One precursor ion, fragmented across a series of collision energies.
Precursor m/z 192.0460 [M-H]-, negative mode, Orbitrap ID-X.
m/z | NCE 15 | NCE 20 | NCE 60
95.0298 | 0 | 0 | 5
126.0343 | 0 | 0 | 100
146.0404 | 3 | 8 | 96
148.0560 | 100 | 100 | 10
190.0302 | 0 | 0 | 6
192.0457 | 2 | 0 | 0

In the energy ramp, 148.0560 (C9H7FN-) starts as the base peak and 126.0343 (C9H4N-) ends as it.
{"fragments": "148.0560 C9H7FN-; 146.0404 C9H5FN-; 126.0343 C9H4N-", "formula": "C10H8FNO2", "smiles": "O=C(O)Cc1c[nH]c2cc(F)ccc12", "name": "6-Fluoroindole-3-acetic acid"}
